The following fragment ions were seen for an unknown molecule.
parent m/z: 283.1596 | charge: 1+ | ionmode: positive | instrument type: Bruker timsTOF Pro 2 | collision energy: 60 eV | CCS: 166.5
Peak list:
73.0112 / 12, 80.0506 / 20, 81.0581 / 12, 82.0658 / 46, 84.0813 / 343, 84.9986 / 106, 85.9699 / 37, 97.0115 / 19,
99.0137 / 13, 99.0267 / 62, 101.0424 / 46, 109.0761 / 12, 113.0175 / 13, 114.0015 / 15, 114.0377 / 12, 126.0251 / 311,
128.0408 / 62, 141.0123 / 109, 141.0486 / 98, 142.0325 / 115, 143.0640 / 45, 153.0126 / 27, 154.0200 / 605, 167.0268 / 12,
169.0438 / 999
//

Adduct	[M+H]+
Formula	C13H22N4OS
Groups	secondary amine, urea, pyrrolidine, thiazole
Smiles	CCc1nc(NC(=O)N2CCCC2CNC)sc1C
